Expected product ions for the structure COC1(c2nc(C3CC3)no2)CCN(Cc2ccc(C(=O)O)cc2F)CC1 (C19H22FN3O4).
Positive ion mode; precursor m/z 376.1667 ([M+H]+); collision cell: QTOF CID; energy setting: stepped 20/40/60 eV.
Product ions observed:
Mz: [77.039,123.056,125.040,153.036,163.087,182.062,234.094,266.120,344.142,376.167]
relInt: [2,3,46,89,9,12,4,17,62,100]
assignment: ["C6H5+",null,"C7H6FO+","C8H6FO2+",null,"C9H9FNO2+","C13H13FNO2+","C14H17FNO3+","C18H19FN3O3+","C19H23FN3O4+"]
